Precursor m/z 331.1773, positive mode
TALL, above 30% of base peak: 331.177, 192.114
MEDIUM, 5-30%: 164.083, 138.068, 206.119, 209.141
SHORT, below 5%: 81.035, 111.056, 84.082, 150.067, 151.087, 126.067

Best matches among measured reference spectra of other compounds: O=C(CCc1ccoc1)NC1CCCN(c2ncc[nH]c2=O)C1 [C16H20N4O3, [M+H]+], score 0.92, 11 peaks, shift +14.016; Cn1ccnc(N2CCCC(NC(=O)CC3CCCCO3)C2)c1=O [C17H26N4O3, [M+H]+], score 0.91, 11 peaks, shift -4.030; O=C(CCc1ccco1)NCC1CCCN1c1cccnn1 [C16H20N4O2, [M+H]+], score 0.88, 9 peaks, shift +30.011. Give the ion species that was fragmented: [M+H]+. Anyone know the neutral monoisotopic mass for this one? 330.1692. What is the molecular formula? C17H22N4O3. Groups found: amide; piperidine; furan. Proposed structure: Cn1ccnc(N2CCCC(NC(=O)CCc3ccoc3)C2)c1=O. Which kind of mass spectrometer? Bruker timsTOF Pro 2. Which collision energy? 20/40/60 eV combined. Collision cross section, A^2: 173.5.
